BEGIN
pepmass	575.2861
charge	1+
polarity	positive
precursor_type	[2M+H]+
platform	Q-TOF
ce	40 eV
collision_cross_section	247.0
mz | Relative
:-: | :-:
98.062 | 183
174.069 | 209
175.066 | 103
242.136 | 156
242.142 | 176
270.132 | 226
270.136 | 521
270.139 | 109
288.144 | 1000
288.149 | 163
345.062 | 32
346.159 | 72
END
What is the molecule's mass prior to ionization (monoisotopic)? 287.1382. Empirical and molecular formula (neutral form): C14H17N5O2. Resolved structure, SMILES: CN1CCC(NC(=O)c2cc(-c3ccn(C)c3)[nH]n2)C1=O.
